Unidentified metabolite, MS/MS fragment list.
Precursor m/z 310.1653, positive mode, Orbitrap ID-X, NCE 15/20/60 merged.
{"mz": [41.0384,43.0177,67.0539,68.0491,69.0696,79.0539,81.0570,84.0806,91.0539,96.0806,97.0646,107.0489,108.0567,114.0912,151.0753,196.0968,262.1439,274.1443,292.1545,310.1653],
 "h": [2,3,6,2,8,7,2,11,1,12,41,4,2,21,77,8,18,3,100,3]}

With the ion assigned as [M+H]+, the free molecule has mass 310.1653 - 1.0073 = 309.1580.
Filtering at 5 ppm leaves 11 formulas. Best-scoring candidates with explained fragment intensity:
C9H23N7O3S -0.9 ppm, 75%
C16H23NO5 +1.3 ppm, 99%
C14H25F2NO2S +2.0 ppm, 75%
C13H24FNO6 -2.4 ppm, 69%
C10H24N5O4P +4.6 ppm, 72%
On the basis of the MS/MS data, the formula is C16H23NO5 (+1.3 ppm; 6 rings and double bonds).
Consistent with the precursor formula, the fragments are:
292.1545 C16H22NO4+, loss of water (H2O)
262.1439 C15H20NO3+, loss of CH4O2
151.0753 C9H11O2+, loss of C7H13NO3
114.0912 C6H12NO+, loss of C10H12O4
97.0646 C6H9O+, loss of C10H15NO4
Annotated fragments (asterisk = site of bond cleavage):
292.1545 *C1(CNC(=O)Cc2ccc(OC)c(OC)c2)CCOCC1
151.0753 *Cc1ccc(OC)c(OC)c1
114.0912 *NCC1(*)CCOCC1
97.0646 *CC1(*)CCOCC1
The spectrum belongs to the C16H23NO5 compound C1COCCC1(O)CNC(=O)Cc1ccc(OC)c(OC)c1.
